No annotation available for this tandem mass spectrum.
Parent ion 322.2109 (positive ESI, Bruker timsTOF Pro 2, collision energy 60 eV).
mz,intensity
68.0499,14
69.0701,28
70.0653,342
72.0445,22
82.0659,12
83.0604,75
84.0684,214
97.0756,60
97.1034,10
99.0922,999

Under [M+H]+, neutral M equals 322.2109 - 1.0073 = 321.2036 Da.
Taking C15H26F3N3O from the 15 candidates at 10 ppm (+2.6 ppm error, RDBE 3).
Peak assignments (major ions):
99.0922 C5H11N2+, loss of C10H16F3NO
97.0756 C5H9N2+, loss of C10H18F3NO
84.0684 C4H8N2+, loss of C11H19F3NO
83.0604 C4H7N2+, loss of C11H20F3NO
70.0653 C4H8N+, loss of C11H19F3N2O
We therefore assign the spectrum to CC1CCC(N2CCN(CC(=O)NCC(F)(F)F)CC2)CC1, a compound of formula C15H26F3N3O.
